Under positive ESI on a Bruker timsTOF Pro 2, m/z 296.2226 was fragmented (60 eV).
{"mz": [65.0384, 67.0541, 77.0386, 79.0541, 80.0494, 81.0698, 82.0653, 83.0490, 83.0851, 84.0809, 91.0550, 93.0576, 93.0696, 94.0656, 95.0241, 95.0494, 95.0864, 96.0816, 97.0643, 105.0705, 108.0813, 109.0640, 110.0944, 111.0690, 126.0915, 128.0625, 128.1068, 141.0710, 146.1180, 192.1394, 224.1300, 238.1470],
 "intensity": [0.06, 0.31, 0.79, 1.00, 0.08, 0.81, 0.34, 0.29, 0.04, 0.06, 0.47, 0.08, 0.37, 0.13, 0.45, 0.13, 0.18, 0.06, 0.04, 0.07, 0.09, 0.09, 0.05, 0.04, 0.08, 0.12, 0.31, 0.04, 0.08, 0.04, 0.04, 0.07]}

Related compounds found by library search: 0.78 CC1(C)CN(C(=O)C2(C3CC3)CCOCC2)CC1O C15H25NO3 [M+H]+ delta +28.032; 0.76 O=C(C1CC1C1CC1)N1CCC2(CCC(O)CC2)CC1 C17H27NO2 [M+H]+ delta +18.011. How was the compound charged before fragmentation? [M+H]+. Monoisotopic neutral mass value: 295.2147. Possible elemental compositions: C10H29N7OS (-0.4 ppm), C17H29NO3 (+2.0 ppm), C11H30N5O2P (+5.5 ppm), C15H26FN5 (-6.4 ppm); 8 CHNOPSFCl formulas within 10 ppm. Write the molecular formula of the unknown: C17H29NO3. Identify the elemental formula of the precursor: C17H30NO3+. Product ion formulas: 93.0696 C7H9+, 91.0550 C7H7+, 81.0698 C6H9+, 79.0541 C6H7+, 77.0386 C6H5+. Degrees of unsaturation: 4. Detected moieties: amide, alcohol, piperidine. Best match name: {1-[2,2-dimethyl-3-(2-methylprop-1-en-1-yl)cyclopropanecarbonyl]-4-(hydroxymethyl)piperidin-4-yl}methanol. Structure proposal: CC(C)=CC1C(C(=O)N2CCC(CO)(CO)CC2)C1(C)C.
